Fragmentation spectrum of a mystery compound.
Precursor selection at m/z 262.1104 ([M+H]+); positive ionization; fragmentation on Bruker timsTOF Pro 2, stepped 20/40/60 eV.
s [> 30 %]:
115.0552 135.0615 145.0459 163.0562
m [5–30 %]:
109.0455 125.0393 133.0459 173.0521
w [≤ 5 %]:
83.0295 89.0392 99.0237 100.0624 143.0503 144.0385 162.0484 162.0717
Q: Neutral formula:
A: C12H12FN5O
Q: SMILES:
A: O=C(NCc1nnn[nH]1)C1CC1c1ccc(F)cc1
